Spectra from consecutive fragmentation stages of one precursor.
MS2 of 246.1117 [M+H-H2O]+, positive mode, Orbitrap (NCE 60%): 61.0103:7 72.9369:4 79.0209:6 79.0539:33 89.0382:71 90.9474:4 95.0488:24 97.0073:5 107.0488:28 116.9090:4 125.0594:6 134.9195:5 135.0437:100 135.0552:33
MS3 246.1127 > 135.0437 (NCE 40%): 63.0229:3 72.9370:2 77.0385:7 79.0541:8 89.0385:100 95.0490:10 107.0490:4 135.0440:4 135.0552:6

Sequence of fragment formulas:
C14H16NO3+ -(C6H9NO)-> C8H7O2+
Give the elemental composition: C14H17NO4. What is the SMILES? O=C(NCC1(C(=O)O)CCC1)c1ccc(CO)cc1.
